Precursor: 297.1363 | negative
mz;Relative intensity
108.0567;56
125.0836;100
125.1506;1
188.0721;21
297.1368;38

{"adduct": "[M-H]-", "candidate_formulas": "C16H18N4O2 (+2.0 ppm), C14H23N2O3P (-3.5 ppm), C10H20F2N4O4 (-5.7 ppm), C11H18F4N4O (+6.4 ppm), C13H24F2O3S (+7.2 ppm); 28 CHNOPSFCl formulas within 10 ppm", "formula": "C16H18N4O2", "fragments": "188.0721 C11H10NO2-; 125.0836 C5H9N4-; 108.0567 C5H6N3-", "smiles": "Cc1ccc2occ(CC(=O)NC(C)(C)c3nnc[nH]3)c2c1", "instrument": "Bruker timsTOF Pro 2", "collision_energy": "20 eV", "ccs": "172.9"}
